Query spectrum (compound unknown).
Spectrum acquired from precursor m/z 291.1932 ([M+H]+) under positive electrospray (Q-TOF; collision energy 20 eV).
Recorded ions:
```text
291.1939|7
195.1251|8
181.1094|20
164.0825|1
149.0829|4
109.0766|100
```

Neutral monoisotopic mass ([M+H]+): 291.1932 - 1.0073 = 290.1859 Da
Formula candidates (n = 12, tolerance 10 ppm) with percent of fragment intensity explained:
C14H22N6O +1.4 ppm, 100%
C11H23FN6O2 -2.5 ppm, 75%
C12H27N4O2P -4.3 ppm, 75%
C14H22N6O is favoured by the fragmentation data (+1.4 ppm; RDBE 7).
Major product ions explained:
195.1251 C9H15N4O+, loss of C5H8N2
181.1094 C8H13N4O+, loss of C6H10N2
149.0829 C7H9N4+, loss of C7H14N2O
109.0766 C6H9N2+, loss of C8H14N4O
Final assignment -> 5-[(2S,4R)-1-[(1,5-dimethyl-1H-pyrazol-4-yl)methyl]-4-methoxypyrrolidin-2-yl]-3-methyl-1H-1,2,4-triazole, C14H22N6O, c1(CN2CC(OC)CC2c2nc(C)n[nH]2)cnn(C)c1C
